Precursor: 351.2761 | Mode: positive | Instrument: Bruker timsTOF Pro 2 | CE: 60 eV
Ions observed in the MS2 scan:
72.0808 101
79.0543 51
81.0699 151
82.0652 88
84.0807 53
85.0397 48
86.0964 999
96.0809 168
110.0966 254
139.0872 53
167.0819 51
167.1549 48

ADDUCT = [M+H]+
NEUTRAL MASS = 350.2682
FORMULA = C19H34N4O2
FRAGMENTS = 110.0966 C7H12N+; 96.0809 C6H10N+; 86.0964 C5H12N+; 81.0699 C6H9+; 72.0808 C4H10N+
RDBE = 5
SMILES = CCN1CCC2CCC(C1)N2CC(=O)NC(=O)NC1CCCCC1C
